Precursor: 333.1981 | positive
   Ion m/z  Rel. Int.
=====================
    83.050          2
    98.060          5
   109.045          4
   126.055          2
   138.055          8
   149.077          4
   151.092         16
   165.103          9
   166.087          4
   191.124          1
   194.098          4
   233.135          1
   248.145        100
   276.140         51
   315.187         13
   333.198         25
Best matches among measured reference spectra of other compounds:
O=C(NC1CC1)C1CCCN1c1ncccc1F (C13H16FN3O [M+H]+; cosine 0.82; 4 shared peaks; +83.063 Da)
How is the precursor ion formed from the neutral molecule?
[M+H]+
Formula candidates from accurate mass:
C11H27ClF2N6O (+1.6 ppm), C19H25FN2O2 (+2.5 ppm), C14H23F3N6 (-8.4 ppm); 28 CHNOPSFCl formulas within 10 ppm
Which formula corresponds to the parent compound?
C19H25FN2O2
Fragment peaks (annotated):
315.187 C19H24FN2O+; 276.140 C16H19FNO2+; 248.145 C15H19FNO+; 166.087 C9H12NO2+; 151.092 C10H12F+; 138.055 C7H8NO2+; 109.045 C7H6F+; 98.060 C5H8NO+
Which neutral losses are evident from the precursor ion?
H2O (water) to 315.187
Any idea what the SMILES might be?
C(CC(C)NC(=O)C1(C(=O)NC2CC2)CCC1)c1cccc(F)c1
Instrument:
Bruker timsTOF Pro 2
Collision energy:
20 eV
CCS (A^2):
173.0
